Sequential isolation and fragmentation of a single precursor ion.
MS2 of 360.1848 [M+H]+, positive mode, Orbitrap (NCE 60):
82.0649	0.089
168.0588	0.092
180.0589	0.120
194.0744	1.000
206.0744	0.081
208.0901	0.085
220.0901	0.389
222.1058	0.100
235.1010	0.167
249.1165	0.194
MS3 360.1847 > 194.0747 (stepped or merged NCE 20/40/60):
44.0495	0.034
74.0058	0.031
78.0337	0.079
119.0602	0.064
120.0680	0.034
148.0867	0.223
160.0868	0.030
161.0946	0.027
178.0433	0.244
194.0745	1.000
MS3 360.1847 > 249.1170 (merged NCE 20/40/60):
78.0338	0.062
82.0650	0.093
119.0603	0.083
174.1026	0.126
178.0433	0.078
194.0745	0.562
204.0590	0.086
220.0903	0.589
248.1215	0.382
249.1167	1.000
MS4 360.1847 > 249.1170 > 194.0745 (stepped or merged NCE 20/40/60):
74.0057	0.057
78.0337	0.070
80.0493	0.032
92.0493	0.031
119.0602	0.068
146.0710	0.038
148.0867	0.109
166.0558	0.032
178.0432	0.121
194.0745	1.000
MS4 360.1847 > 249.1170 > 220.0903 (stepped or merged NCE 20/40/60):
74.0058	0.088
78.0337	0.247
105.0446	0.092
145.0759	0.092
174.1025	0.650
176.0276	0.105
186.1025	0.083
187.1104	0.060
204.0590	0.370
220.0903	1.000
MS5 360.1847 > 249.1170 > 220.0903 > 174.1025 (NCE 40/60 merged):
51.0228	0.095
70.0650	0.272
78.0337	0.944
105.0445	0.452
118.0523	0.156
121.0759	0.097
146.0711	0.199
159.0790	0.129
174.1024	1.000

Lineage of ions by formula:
C18H26N5OS+ -(C9H14N2O)-> C9H12N3S+
C18H26N5OS+ -(C6H9NO)-> C12H17N4S+ -(C3H5N)-> C9H12N3S+
C18H26N5OS+ -(C6H9NO)-> C12H17N4S+ -(CH3N)-> C11H14N3S+ -(CH2S)-> C10H12N3+
1. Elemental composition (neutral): C18H25N5OS
2. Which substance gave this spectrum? 4-cyclobutyl-6-{4-[(5-methyl-1,2-oxazol-3-yl)methyl]piperazin-1-yl}-2-(methylsulfanyl)pyrimidine
3. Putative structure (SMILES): n1oc(C)cc1CN1CCN(c2cc(C3CCC3)nc(SC)n2)CC1
